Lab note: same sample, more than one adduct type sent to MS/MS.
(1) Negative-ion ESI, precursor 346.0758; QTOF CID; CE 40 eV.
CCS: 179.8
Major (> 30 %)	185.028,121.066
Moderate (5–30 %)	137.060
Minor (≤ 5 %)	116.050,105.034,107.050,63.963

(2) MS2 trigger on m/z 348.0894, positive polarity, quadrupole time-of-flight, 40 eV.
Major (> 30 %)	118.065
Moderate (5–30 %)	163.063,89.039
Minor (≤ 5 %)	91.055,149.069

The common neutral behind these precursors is 347.0831 from 346.0758 as [M-H]-, 347.0821 from 348.0894 as [M+H]+.
Deduce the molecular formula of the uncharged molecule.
C17H17NO5S
Top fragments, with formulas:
from the [M+H]+ precursor, 163.063 C9H9NO2+, 118.065 C8H8N+, 89.039 C7H5+
Structure, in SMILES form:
COCc1ccc(S(=O)(=O)N2c3ccccc3CC2C(=O)O)cc1
